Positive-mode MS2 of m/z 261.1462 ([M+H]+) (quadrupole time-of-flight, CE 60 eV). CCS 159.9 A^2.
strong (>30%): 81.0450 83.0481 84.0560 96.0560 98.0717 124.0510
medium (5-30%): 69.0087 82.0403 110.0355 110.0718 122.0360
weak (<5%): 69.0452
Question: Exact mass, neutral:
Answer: 260.1386
Question: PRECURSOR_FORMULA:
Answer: C12H17N6O+
Question: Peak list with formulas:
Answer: 124.0510 C5H6N3O+, 98.0717 C4H8N3+, 84.0560 C3H6N3+
Question: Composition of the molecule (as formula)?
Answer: C12H16N6O
Question: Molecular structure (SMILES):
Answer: n1c(NC(=O)Nc2ccnn2CC2CC2)ccn1C
